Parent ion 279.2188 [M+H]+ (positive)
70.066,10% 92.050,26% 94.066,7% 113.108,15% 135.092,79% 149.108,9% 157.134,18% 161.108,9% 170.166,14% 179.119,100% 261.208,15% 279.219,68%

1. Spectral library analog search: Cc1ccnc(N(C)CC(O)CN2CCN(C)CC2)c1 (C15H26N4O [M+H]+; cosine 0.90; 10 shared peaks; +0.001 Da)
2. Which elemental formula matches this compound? C15H26N4O
3. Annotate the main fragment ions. 261.208 C15H25N4+, 179.119 C10H15N2O+, 170.166 C9H20N3+, 157.134 C8H17N2O+, 135.092 C8H11N2+, 113.108 C6H13N2+, 92.050 C6H6N+, 70.066 C4H8N+
4. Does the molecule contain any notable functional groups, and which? alcohol; tertiary amine; pyridine; piperazine
5. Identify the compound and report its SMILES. C(C(O)CN1CCN(C)CC1)N(C)c1cccc(C)n1
6. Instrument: Bruker timsTOF Pro 2
7. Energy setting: stepped 20/40/60 eV
